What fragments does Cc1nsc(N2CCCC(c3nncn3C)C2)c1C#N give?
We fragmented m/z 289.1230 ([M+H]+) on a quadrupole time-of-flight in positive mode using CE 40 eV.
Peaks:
# intense [>30%]
110.0717 [C5H8N3+],136.0873 [C7H10N3+],165.1139 [C8H13N4+],166.0436 [C7H8N3S+]
# moderate [5-30%]
97.0640 [C4H7N3+],108.0560 [C5H6N3+],122.0714 [C6H8N3+],123.0794 [C6H9N3+],125.0168 [C5H5N2S+],137.0852,138.1029 [C7H12N3+],150.1029 [C8H12N3+]
CCS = 164.8
